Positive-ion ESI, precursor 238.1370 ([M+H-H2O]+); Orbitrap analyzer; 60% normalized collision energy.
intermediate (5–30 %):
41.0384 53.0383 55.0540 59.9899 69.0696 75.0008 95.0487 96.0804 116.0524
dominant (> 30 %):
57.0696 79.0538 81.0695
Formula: C12H21N3OS
Fragments: 96.0804 C6H10N+, 81.0695 C6H9+, 79.0538 C6H7+, 69.0696 C5H9+, 57.0696 C4H9+, 55.0540 C4H7+, 53.0383 C4H5+, 41.0384 C3H5+
Groups: alcohol
Smiles: CC(C)(C)c1nsc(NCC2(O)CCCC2)n1
